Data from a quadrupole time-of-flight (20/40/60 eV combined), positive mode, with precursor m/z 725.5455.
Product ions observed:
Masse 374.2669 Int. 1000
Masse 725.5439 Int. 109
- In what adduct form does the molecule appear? [2M+Na]+
- State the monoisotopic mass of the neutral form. 351.2773
- Identify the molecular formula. C21H37NO3
- What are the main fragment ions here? 374.2669 C21H37NNaO3+
